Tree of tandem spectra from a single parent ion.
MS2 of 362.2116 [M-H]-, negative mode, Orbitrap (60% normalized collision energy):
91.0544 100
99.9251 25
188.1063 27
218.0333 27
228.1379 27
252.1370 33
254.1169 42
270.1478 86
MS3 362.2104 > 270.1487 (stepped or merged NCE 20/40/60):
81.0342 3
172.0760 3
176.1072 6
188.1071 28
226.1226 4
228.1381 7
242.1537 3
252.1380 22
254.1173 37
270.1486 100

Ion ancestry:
C24H28NO2- -(C7H8)-> C17H20NO2-
Formula	C24H29NO2
Class	Quinolines and derivatives / Benzoquinolines
Smiles	CC1(C)CC(=O)C2=C(C1)NC1=C(C(=O)CC(C)(C)C1)C2Cc1ccccc1
Name	9-Benzyl-3,3,6,6-tetramethyl-3,4,6,7,9,10-hexahydro-1,8(2H,5H)-acridinedione
